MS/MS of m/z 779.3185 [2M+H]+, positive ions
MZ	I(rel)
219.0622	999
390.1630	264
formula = C20H21F2N3O3
instrument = Bruker timsTOF Pro 2
collision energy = stepped 20/40/60 eV
ccs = 260.8
